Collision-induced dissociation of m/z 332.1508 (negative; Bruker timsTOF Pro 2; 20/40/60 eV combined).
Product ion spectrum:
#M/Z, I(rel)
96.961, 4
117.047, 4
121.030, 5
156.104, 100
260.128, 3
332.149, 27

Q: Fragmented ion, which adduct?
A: [M-H]-
Q: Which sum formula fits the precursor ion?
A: C18H22NO5-
Q: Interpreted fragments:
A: 260.128 C15H18NO3-; 156.104 C8H14NO2-; 121.030 C7H5O2-
Q: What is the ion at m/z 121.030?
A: C7H5O2-
Q: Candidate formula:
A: C18H23NO5
Q: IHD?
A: 8
Q: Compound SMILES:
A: O=C(O)CCC1CCCN(C(=O)Cc2ccc3c(c2)OCCO3)C1
